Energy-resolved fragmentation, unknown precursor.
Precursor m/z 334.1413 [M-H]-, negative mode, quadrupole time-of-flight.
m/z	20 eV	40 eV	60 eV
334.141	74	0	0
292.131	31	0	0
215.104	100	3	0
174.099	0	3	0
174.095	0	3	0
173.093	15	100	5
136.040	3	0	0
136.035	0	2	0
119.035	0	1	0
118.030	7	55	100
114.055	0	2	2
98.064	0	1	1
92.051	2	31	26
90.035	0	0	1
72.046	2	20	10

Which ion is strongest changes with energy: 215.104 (C9H15N2O4-) at the low end, 118.030 (C7H4NO-) at the high end.
Question: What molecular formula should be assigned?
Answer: C16H21N3O5
Question: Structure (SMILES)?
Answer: C1C(CN(CC(=O)O)C(C)=O)OCCN1C(=O)Cc1cccnc1
